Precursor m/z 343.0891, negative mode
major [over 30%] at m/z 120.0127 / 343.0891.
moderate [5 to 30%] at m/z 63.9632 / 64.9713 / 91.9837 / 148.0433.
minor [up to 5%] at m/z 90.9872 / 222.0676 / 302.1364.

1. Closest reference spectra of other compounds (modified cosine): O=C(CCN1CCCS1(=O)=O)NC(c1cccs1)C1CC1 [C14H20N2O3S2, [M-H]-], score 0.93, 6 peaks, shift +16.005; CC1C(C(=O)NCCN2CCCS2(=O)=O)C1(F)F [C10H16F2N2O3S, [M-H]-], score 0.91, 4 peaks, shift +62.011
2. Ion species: [M-H]-
3. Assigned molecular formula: C15H21ClN2O3S
4. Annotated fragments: 148.0433 C5H10NO2S-; 120.0127 C3H6NO2S-; 64.9713 HO2S-
5. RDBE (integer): 6
6. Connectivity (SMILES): CC(C)(NC(=O)CCN1CCCS1(=O)=O)c1cccc(Cl)c1
7. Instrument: Bruker timsTOF Pro 2
8. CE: stepped 20/40/60 eV
9. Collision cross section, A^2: 178.2
